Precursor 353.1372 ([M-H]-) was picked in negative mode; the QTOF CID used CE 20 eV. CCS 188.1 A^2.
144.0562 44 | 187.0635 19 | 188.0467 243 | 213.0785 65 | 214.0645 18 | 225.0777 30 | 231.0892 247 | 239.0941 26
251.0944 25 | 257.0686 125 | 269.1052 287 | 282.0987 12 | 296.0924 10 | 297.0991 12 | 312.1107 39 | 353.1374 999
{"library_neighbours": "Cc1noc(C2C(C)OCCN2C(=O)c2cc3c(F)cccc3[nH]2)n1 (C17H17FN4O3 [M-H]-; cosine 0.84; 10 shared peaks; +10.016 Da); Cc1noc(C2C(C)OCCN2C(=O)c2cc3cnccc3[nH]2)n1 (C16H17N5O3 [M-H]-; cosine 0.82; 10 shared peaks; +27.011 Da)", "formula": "C17H18N6O3", "fragments": "269.1052 C14H13N4O2-; 231.0892 C11H11N4O2-; 213.0785 C11H9N4O-", "smiles": "Cc1noc(C2C(C)OCCN2C(=O)c2cccc(-c3ncn[nH]3)c2)n1"}
